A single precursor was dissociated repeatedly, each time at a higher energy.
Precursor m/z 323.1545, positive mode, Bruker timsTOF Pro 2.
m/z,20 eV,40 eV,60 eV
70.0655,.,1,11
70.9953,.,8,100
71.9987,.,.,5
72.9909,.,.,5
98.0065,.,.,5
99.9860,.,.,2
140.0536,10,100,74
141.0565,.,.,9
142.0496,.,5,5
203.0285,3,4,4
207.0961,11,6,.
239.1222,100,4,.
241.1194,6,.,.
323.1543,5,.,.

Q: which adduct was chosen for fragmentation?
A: [M+H]+
Q: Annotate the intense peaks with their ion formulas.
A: 239.1222 C12H19N2OS+, 207.0961 C11H15N2S+, 140.0536 C7H10NS+, 70.0655 C4H8N+
Q: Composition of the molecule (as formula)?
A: C15H22N4O2S
Q: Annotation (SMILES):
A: COC1CC(c2nc(C)no2)N(Cc2csc(C(C)C)n2)C1
